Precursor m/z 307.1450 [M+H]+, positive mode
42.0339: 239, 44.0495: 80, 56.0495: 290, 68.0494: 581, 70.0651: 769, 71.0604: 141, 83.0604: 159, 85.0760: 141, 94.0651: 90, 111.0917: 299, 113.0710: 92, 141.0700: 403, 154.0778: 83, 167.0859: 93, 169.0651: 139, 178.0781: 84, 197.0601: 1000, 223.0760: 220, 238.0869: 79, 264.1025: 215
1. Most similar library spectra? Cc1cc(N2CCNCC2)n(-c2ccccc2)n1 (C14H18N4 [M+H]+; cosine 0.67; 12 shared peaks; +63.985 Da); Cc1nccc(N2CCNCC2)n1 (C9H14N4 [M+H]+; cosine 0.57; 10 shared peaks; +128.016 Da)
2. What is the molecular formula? C19H18N2O2
3. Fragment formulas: 197.0601 C13H9O2+; 70.0651 C4H8N+; 68.0494 C4H6N+
4. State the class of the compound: Organoheterocyclic compounds > Diazinanes > Piperazines
5. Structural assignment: O=c1cc(N2CCNCC2)oc2c(-c3ccccc3)cccc12
6. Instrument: Orbitrap ID-X
7. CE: 60% (normalized)
